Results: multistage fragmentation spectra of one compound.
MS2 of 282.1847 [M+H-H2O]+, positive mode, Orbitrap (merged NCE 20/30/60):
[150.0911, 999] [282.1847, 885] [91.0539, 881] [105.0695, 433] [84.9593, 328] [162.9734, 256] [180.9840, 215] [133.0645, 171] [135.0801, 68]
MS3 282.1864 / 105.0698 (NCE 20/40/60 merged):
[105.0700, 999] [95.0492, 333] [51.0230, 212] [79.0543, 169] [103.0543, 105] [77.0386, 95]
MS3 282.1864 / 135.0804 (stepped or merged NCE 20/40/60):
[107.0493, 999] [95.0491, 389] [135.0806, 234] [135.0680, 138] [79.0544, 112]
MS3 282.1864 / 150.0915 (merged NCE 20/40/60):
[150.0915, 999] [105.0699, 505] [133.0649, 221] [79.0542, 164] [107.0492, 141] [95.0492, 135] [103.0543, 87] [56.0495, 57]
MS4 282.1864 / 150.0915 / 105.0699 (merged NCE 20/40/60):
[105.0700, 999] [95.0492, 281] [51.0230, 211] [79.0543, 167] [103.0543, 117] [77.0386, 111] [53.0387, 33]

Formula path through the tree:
C19H24NO+, minus C11H15NO gives C8H9+
C19H24NO+, minus C10H13N gives C9H11O+
C19H24NO+, minus C10H12 gives C9H12NO+, minus CH3NO gives C8H9+
FORMULA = C19H25NO2
CLASS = Benzene and substituted derivatives / Phenylpropanes
NAME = Lopac-N-153
SMILES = CC(CCc1ccccc1)NC(C)C(O)c1ccc(O)cc1
